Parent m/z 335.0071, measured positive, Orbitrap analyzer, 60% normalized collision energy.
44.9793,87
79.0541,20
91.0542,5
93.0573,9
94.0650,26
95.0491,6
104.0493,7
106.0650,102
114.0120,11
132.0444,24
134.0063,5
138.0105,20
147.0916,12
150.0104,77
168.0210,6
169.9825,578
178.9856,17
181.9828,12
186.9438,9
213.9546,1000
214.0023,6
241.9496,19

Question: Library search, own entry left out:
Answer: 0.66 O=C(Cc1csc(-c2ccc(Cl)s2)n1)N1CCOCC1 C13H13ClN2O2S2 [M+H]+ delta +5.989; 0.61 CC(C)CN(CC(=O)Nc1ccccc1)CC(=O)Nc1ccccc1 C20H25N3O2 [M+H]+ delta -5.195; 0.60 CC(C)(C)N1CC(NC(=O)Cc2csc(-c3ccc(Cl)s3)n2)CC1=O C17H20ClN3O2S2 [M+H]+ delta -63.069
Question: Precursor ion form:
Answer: [M+H]+
Question: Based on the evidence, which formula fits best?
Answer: C15H11ClN2OS2
Question: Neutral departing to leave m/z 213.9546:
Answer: C7H7NO
Question: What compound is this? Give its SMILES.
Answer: O=C(CSc1nc2cc(Cl)ccc2s1)Nc1ccccc1
Question: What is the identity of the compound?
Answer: 2-[(5-chloro-1,3-benzothiazol-2-yl)sulfanyl]-N-phenylacetamide
